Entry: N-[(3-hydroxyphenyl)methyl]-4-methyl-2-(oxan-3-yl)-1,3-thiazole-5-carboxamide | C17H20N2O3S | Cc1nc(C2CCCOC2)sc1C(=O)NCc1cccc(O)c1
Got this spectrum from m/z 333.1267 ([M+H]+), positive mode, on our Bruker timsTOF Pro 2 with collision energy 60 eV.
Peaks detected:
**abundant [>30%]** 77.040 107.050 112.023 113.030 137.030 138.038 150.038 151.044
